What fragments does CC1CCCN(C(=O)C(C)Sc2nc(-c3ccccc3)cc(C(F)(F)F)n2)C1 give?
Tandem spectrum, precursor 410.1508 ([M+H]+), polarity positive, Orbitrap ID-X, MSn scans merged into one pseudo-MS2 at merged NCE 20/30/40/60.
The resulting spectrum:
55.054/4 = C4H7+
98.096/7 = C6H12N+
100.112/10 = C6H14N+
103.054/7
105.070/8
126.128/4 = C8H16N+
128.049/5
151.035/4
171.042/4
173.051/4
183.042/5
223.048/7 = C11H6F3N2+
224.068/11
225.063/4 = C11H8F3N2+
240.009/6 = C11H5F3NS+
250.071/5
257.035/10 = C11H8F3N2S+
283.051/100 = C13H10F3N2S+
311.046/45 = C14H10F3N2OS+
410.151/5 = C20H23F3N3OS+
